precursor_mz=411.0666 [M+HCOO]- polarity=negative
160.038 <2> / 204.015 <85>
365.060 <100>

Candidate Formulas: C14H17F3N2O2S2 (+0.1 ppm), C17H19O5PS (-1.9 ppm), C15H14N2O9 (-4.2 ppm), C11H18N4O6S2 (+4.4 ppm), C9H13ClF2N10S (-4.9 ppm); 84 CHNOPSFCl formulas within 5 ppm
Formula: C14H17F3N2O2S2
Fragments: 365.060 C14H16F3N2O2S2-
Neutral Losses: CH2O2 (formic acid from the adduct) to 365.060
Rdbe: 6
Name: 1-[(6-Hydroxy-1,4-dithiepan-6-yl)methyl]-3-[4-(trifluoromethyl)phenyl]urea
Smiles: O=C(NCC1(O)CSCCSC1)Nc1ccc(C(F)(F)F)cc1
Instrument: Orbitrap ID-X
Collision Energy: NCE 15
